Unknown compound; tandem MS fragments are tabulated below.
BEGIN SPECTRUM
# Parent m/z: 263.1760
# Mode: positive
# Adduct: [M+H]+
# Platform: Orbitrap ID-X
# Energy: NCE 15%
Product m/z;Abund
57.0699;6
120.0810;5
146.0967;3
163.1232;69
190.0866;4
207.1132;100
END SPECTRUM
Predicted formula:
C15H22N2O2
Translate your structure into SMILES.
CC(C)(C)OC(=O)N1CCNC(c2ccccc2)C1
